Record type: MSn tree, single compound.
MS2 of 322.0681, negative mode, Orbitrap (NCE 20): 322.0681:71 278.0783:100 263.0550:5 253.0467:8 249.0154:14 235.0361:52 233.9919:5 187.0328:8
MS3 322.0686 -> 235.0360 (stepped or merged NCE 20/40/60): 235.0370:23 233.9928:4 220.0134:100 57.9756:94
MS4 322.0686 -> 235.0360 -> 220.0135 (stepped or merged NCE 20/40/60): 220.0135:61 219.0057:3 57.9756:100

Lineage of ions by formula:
C14H16N3O2S2- -(C3H5NO2)-> C11H11N2S2- -(CH3)-> C10H8N2S2-
- which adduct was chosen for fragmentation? [M-H]-
- Chemical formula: C14H17N3O2S2
- Annotated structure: n1c(SC)nc2sc3c(c2c1N(C)CC(=O)O)CCCC3
